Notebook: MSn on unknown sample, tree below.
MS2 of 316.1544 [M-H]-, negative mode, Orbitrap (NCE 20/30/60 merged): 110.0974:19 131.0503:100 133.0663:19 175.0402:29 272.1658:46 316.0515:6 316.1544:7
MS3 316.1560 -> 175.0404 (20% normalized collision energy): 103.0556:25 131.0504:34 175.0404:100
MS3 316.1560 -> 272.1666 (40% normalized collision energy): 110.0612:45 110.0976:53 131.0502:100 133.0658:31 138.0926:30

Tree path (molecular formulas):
C18H22NO4- -(C8H15NO)-> C10H7O3-
C18H22NO4- -(CO2)-> C17H22NO2-
{"formula": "C18H23NO4", "smiles": "O=C(O)C(CC(=O)N1CCC2(CCOCC2)C1)c1ccccc1"}
